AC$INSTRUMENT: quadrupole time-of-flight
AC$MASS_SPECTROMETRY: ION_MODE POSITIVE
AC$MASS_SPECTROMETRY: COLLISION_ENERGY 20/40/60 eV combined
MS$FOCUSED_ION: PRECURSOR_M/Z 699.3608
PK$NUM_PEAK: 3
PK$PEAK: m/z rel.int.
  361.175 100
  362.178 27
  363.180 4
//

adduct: [2M+Na]+
neutral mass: 338.1855
formula: C18H22N6O
rdbe: 11
